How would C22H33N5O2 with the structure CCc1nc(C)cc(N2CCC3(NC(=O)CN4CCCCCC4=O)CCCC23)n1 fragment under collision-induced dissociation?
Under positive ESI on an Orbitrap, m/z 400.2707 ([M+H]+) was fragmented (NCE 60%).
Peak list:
0-5%: 202.1342 [C12H16N3+],121.0758 [C7H9N2+],91.0542 [C7H7+]
5-30%: 230.1656 [C14H20N3+],138.1024 [C7H12N3+],247.1920 [C14H23N4+],44.0493 [C2H6N+],154.0862 [C8H12NO2+],93.0695 [C7H9+]
30-100%: 126.0911 [C7H12NO+],98.0961 [C6H12N+],150.1025 [C8H12N3+]
